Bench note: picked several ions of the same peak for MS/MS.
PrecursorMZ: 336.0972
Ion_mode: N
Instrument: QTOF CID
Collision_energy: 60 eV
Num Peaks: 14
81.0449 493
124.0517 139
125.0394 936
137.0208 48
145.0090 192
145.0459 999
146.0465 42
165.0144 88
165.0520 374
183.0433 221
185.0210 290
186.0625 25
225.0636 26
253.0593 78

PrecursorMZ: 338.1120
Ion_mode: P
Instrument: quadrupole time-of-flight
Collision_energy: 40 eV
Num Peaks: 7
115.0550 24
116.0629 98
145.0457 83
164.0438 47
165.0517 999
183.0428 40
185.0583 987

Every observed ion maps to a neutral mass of 337.1045 from 336.0972 as [M-H]-; 337.1047 from 338.1120 as [M+H]+.
Formula: C16H14F3N3O2
Fragments: from the [M+H]+ precursor, 185.0583 C10H8F3+; 183.0428 C10H6F3+
Smiles: Cc1cc(NC(=O)C2(c3ccc(C(F)(F)F)cc3)CC2)nc(=O)[nH]1
